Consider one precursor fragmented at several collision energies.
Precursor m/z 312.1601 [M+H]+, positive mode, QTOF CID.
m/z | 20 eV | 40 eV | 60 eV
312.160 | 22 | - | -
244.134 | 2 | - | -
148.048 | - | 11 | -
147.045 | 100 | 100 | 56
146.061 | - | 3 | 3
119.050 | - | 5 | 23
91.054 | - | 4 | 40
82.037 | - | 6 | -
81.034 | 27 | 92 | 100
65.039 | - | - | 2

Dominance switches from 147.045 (C9H7O2+) to 81.034 (C5H5O+) across the collision energy range.
Question: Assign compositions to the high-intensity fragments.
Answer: 147.045 C9H7O2+; 119.050 C8H7O+; 91.054 C7H7+; 81.034 C5H5O+
Question: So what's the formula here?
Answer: C19H21NO3
Question: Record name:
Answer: N-cyclopentyl-N-[(furan-2-yl)methyl]-2,3-dihydro-1-benzofuran-5-carboxamide
Question: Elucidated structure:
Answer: O=C(c1ccc2c(c1)CCO2)N(Cc1ccco1)C1CCCC1
